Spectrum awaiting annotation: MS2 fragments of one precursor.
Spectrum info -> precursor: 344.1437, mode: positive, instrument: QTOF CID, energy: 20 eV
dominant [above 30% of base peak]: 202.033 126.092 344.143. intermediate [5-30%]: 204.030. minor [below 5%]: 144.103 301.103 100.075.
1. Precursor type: [M+H]+
2. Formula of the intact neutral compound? C18H21N3O2S
3. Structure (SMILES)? Cc1nc(-c2ccc(C(=O)N3CC(N4CCOCC4)C3)cc2)cs1
